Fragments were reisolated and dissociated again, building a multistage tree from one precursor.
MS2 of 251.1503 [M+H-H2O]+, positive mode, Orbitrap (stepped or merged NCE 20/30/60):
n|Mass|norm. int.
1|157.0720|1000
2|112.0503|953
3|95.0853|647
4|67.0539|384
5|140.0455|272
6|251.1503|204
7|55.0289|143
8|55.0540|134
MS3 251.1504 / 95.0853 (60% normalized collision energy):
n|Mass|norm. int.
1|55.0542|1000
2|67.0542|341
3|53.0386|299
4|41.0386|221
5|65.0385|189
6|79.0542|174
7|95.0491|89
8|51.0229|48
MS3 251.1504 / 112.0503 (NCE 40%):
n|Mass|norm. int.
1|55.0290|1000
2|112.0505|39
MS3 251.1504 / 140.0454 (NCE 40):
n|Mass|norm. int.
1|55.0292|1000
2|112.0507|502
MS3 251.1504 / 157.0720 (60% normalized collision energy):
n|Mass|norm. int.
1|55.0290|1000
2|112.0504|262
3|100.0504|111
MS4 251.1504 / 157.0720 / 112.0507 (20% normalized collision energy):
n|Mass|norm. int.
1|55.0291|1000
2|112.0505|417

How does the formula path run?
C12H19N4O2+, minus C5H8N4O2 gives C7H11+
C12H19N4O2+, minus C8H13NO gives C4H6N3O+
C12H19N4O2+, minus C7H13N gives C5H6N3O2+
C12H19N4O2+, minus C7H10 gives C5H9N4O2+, minus CH3NO gives C4H6N3O+
- Suggest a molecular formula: C12H20N4O3
- Report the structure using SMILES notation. Cn1cnn(CC(=O)NCC2(O)CCCCC2)c1=O
